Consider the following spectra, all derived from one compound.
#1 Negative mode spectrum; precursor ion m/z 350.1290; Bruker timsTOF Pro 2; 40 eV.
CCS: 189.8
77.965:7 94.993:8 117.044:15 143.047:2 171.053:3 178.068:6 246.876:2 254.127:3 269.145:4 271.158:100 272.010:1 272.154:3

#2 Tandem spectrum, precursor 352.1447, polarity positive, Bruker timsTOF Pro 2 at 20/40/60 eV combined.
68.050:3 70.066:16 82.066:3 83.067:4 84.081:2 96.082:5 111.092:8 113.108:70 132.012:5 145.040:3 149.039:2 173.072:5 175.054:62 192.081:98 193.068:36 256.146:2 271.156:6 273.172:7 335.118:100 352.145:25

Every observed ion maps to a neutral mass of 351.1363 from 350.1290 as [M-H]-; 351.1374 from 352.1447 as [M+H]+.
FORMULA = C15H21N5O3S
FRAGMENTS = from the [M-H]- precursor, 271.158 C15H19N4O-, 94.993 H3N2O2S-, 77.965 NO2S-
SMILES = N#Cc1cccc(NC(=O)CCN2CCC(NS(N)(=O)=O)CC2)c1
